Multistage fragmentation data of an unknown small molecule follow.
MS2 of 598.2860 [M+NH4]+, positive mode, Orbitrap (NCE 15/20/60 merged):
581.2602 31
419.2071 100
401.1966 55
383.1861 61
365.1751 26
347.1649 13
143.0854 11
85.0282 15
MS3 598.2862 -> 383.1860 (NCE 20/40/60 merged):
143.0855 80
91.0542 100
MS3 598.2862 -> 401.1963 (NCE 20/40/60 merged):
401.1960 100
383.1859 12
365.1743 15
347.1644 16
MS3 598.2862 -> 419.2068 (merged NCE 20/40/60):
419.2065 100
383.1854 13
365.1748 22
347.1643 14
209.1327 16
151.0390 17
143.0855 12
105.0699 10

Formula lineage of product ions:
C29H44NO12+ -(C6H17NO7)-> C23H27O5+
C29H44NO12+ -(C6H15NO6)-> C23H29O6+
C29H44NO12+ -(C6H13NO5)-> C23H31O7+
FORMULA	C29H40O12
CLASS	Steroids and steroid derivatives / Steroidal glycosides
SMILES	CC12CCC3C(CCC4(OC5OC(CO)C(O)C(O)C5O)C5OC5CCC34O)C1(O)CC(O)C2c1ccc(=O)oc1
